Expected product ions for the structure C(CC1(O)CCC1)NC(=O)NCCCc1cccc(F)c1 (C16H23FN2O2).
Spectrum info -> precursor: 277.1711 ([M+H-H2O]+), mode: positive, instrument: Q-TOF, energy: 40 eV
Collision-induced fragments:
135.0629|1.00,109.0455|0.64,81.0708|0.37,140.1075|0.08
